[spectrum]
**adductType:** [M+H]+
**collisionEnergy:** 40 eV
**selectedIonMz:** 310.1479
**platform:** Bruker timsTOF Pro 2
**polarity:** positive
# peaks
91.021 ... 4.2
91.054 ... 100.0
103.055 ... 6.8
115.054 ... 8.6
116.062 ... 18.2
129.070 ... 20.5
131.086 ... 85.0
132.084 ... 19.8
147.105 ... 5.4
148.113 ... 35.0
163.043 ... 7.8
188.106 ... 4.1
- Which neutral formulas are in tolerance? C16H23NO3S (+2.5 ppm), C12H23NO8 (-5.6 ppm), C9H17F6N5 (+5.9 ppm), C13H27NO3S2 (-8.4 ppm), C16H20FNO4 (+9.7 ppm); 25 CHNOPSFCl formulas within 10 ppm
- Top-ranked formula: C16H23NO3S
- Fragment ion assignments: 148.113 C10H14N+; 131.086 C10H11+; 129.070 C10H9+; 116.062 C9H8+; 91.054 C7H7+
- List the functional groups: amide, sulfone, benzene ring
- Top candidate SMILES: CCCS(=O)(=O)C(C)C(=O)NCC1(c2ccccc2)CC1
- Putative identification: N-[(1-phenylcyclopropyl)methyl]-2-(propane-1-sulfonyl)propanamide
